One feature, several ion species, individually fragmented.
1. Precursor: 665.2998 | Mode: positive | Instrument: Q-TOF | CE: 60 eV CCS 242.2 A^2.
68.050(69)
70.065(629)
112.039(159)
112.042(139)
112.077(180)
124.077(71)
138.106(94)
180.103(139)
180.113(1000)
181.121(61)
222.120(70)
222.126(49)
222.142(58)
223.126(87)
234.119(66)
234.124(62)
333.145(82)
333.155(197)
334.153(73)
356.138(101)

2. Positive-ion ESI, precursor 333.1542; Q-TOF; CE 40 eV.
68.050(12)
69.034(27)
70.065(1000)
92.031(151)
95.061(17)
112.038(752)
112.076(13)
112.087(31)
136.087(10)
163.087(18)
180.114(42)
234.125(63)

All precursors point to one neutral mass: 332.1463 from 665.2998 as [2M+H]+, 332.1469 from 333.1542 as [M+H]+.
Formula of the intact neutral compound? C14H19F3N4O2
Formula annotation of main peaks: from the [M+H]+ precursor, 234.125 C12H16N3O2+, 112.087 C5H10N3+, 112.038 C3H5F3N+, 92.031 C3H4F2N+, 70.065 C4H8N+
Output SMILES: O=C(CCNCC(F)(F)F)N1CCCC1c1noc(C2CC2)n1
